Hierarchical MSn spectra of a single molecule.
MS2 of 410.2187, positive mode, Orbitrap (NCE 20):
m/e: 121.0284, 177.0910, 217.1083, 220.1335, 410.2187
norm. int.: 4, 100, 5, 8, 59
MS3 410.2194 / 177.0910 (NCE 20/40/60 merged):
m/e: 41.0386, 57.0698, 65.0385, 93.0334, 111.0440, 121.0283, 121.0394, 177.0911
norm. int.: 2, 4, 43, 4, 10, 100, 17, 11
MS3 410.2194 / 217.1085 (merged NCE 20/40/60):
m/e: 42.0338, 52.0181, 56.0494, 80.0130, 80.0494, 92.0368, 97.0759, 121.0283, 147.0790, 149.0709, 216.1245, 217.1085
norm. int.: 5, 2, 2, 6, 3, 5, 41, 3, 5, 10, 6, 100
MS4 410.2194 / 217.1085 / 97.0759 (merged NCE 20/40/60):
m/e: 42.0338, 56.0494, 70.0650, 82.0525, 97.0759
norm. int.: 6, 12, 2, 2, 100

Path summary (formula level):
C22H28N5O3+, minus C11H15N5O gives C11H13O2+
C22H28N5O3+, minus C11H15NO2 gives C11H13N4O+, minus C6H4N2O gives C5H9N2+
- Which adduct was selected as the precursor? [M+H]+
- Which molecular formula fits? C22H27N5O3
- Tentative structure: CCCCOc1ccc(C(=O)NCCn2nc(-n3nc(C)cc3C)ccc2=O)cc1
